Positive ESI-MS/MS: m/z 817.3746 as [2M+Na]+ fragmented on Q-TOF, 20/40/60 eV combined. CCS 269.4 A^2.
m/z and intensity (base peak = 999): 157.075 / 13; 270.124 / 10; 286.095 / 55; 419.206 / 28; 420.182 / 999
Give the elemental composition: C21H24FN5O2. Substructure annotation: amide, benzene ring, pyrazole, aryl fluoride. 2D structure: Cc1ccc(-c2noc(CCC(=O)N(C)C3CCCc4c3cnn4C)n2)cc1F.
